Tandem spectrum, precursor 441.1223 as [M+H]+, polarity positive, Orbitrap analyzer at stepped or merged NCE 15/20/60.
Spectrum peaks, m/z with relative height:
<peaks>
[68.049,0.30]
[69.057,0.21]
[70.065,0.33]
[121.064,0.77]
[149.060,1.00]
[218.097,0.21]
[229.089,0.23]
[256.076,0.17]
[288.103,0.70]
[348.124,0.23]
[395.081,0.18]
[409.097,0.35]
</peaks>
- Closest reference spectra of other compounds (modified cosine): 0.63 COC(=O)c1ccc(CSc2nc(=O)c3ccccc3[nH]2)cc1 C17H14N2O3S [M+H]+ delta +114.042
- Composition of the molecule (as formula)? C23H21ClN2O5
- Which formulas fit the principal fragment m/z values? 409.097 C22H18ClN2O4+, 395.081 C21H16ClN2O4+, 348.124 C21H18NO4+, 288.103 C19H14NO2+, 229.089 C17H11N+, 218.097 C16H12N+, 149.060 C9H9O2+, 121.064 C8H9O+
- What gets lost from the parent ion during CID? CH4O (methanol) to 409.097
- Which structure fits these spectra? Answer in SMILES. COC(=O)c1ccc(C2c3[nH]c4ccccc4c3CC(C(=O)OC)N2C(=O)CCl)cc1
- What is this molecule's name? RSL3
